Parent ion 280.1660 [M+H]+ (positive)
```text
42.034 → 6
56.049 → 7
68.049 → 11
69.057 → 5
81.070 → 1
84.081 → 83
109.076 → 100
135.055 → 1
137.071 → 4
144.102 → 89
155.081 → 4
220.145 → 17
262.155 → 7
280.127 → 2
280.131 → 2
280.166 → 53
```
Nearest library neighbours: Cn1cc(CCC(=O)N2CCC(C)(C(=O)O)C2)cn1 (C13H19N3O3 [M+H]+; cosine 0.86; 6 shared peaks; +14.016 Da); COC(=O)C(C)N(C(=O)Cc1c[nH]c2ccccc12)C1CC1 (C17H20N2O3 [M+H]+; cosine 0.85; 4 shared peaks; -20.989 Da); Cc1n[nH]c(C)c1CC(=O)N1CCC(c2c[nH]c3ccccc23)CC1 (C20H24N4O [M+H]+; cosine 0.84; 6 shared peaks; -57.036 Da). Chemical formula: C14H21N3O3. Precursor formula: C14H22N3O3+. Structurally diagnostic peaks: 84.081 = tetrahydropyridinium (piperidine type). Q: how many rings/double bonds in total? 6. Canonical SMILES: Cc1n[nH]c(C)c1CC(=O)N1CCCCC1CC(=O)O. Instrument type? Orbitrap ID-X, MSn scans merged into one pseudo-MS2. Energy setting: merged NCE 20/30/40/60.
